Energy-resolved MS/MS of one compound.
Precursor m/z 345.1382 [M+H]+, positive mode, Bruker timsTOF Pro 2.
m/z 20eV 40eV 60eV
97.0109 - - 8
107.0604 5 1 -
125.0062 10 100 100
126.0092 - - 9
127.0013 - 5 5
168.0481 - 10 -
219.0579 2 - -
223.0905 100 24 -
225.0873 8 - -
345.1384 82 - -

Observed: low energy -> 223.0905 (C11H15N2OS+) base peak; high energy -> 125.0062 (C6H5OS+) base peak.
formula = C17H20N4O2S
smiles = Cc1ccc(C(=O)N2CCN(CC(=O)Nc3ccncc3)CC2)s1
